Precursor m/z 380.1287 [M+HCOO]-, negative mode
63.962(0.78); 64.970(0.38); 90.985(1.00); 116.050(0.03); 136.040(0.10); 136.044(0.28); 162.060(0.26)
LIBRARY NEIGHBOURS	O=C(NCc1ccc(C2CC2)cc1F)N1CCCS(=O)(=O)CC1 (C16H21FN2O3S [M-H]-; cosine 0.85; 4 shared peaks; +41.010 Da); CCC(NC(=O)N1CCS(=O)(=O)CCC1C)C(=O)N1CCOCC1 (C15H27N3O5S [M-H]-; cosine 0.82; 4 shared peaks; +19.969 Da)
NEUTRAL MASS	335.1304
FORMULA	C16H21N3O3S
FRAGMENTS	162.060 C6H12NO2S-; 136.044 C4H10NO2S-; 90.985 C2H3O2S-; 64.970 HO2S-; 63.962 O2S-
SMILES	CC1CCS(=O)(=O)CCN1C(=O)NCCc1cccc(C#N)c1
INSTRUMENT	Bruker timsTOF Pro 2
COLLISION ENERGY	60 eV
CCS	195.6
